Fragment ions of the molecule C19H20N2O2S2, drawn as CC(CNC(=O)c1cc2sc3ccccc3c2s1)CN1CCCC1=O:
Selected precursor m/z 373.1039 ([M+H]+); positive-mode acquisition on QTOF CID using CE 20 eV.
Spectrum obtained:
[139.123] 0.275
[140.107] 0.181
[183.113] 1.000
[216.978] 0.159
[373.105] 0.232
CCS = 191.3
